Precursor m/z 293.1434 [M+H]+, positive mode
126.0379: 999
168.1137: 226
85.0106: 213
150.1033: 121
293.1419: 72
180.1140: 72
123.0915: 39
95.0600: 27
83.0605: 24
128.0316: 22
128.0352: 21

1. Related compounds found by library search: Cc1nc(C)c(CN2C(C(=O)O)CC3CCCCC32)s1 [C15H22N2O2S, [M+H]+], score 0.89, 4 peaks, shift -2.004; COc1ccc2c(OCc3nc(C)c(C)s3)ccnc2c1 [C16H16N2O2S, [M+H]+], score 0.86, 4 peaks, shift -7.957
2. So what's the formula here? C14H20N4OS
3. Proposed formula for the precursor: C14H21N4OS+
4. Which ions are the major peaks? 168.1137 C8H14N3O+, 150.1033 C8H12N3+, 126.0379 C6H8NS+
5. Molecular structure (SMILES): Cc1nc(C)c(CNC2CCOC2c2nccn2C)s1
6. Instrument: Bruker timsTOF Pro 2
7. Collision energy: 20/40/60 eV combined
8. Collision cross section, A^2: 163.6
